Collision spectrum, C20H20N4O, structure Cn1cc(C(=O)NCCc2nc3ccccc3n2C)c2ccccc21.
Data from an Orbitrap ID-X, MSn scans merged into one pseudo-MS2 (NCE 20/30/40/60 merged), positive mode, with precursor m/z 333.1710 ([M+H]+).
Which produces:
51.023 (9), 77.038 (31), 95.049 (21), 103.054 (27), 130.065 (41), 158.060 (100), 159.092 (57), 333.171 (32)
